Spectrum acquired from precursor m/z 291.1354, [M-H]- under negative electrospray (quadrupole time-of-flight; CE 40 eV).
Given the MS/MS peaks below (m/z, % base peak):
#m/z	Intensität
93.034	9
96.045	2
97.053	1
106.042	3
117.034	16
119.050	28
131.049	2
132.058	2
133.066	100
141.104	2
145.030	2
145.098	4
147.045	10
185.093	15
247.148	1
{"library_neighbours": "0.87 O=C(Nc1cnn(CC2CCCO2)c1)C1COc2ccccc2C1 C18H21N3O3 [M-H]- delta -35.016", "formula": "C15H20N2O4", "fragments": "185.093 C8H13N2O3-; 147.045 C9H7O2-; 133.066 C9H9O-; 119.050 C8H7O-; 117.034 C8H5O-", "smiles": "CN(C)CCN(CC(=O)O)C(=O)C1Cc2ccccc2O1"}
